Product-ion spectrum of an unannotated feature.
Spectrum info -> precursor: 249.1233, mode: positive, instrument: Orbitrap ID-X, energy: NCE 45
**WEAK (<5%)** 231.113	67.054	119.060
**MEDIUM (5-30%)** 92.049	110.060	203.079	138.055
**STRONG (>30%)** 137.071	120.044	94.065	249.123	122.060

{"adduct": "[M+H]+", "formula": "C13H16N2O3", "groups": "carboxylic acid; amide; pyridine", "smiles": "c1cc(C)ncc1C(=O)NC1CCC(C(=O)O)C1"}
